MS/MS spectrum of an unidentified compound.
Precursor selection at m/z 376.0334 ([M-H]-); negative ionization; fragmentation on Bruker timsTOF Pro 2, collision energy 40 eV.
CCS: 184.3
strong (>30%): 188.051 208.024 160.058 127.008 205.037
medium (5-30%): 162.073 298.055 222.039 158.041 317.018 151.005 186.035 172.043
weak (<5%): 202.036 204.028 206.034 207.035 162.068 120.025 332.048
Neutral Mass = 377.0401
Precursor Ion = C17H12ClFN3O2S-
Fragments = 222.039 C11H9FNOS-, 208.024 C10H7FNOS-, 205.037 C11H8FNS-, 204.028 C11H7FNS-, 151.005 C7H4ClN2-
Formula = C17H13ClFN3O2S
Rdbe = 12
Groups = amide; benzene ring; pyridine; thiazole; aryl fluoride; aryl chloride
Smiles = Cc1sc(=O)n(CC(=O)Nc2ccc(Cl)cn2)c1-c1ccc(F)cc1
